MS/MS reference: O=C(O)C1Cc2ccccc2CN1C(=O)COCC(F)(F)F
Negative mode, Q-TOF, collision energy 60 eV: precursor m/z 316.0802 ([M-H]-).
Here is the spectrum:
#m/z,intensité
68.995,43
78.999,100
90.999,6
103.054,6
105.070,15
115.055,8
128.051,17
130.067,19
140.051,20
143.051,6
168.045,10
170.062,10
Collision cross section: 179.5
